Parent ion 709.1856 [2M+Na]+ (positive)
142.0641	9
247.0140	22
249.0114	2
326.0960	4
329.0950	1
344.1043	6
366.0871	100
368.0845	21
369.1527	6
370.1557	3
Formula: C19H18ClNO3
Precursor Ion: C38H36Cl2N2NaO6+
Fragments: 142.0641 C10H8N+
Smiles: CC(CC(=O)N1Cc2ccccc2C1)(C(=O)O)c1ccc(Cl)cc1
Name: 2-(4-chlorophenyl)-4-(2,3-dihydro-1H-isoindol-2-yl)-2-methyl-4-oxobutanoic acid
Instrument: Bruker timsTOF Pro 2
Collision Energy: 40 eV
Ccs: 263.0
